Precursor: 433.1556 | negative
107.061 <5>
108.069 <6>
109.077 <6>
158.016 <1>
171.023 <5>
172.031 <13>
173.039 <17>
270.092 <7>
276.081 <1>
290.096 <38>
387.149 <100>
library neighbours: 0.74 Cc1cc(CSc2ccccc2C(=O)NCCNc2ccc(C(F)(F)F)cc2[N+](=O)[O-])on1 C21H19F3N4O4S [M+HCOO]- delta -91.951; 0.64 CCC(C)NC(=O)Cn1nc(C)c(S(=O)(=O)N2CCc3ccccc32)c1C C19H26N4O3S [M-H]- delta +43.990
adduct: [M+HCOO]-
neutral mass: 388.1569
formula: C19H24N4O3S
fragments: 387.149 C19H23N4O3S-; 290.096 C14H16N3O2S-; 173.039 C6H9N2O2S-
smiles: Cc1nn(CC(=O)NCC2CC2)c(C)c1S(=O)(=O)N1CCc2ccccc21
instrument: Bruker timsTOF Pro 2
collision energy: 20/40/60 eV combined
ccs: 197.9
